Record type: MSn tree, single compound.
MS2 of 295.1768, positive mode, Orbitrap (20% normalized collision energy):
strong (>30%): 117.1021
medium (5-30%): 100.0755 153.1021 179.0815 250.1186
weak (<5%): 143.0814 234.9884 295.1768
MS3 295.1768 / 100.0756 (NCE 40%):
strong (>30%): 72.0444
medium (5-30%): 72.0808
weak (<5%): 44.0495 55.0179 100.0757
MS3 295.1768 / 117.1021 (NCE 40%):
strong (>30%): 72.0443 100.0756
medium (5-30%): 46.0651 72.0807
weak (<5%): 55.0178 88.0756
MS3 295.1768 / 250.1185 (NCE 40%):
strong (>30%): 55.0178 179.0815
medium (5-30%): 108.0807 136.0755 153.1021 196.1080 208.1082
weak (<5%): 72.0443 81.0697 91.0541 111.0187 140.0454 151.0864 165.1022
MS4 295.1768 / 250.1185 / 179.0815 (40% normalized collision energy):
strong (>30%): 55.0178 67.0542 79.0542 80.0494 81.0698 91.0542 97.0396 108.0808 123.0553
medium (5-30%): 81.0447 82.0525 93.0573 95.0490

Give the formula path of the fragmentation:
C14H23N4O3+, minus C9H13N3O2 gives C5H10NO+
C14H23N4O3+, minus C9H10N2O2 gives C5H13N2O+
C14H23N4O3+, minus C2H7N gives C12H16N3O3+, minus C3H5NO gives C9H11N2O2+
1. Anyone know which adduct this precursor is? [M+H]+
2. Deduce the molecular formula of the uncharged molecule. C14H22N4O3
3. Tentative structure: CN(C)C(=O)CCNC(=O)Nc1noc2c1CCCCC2
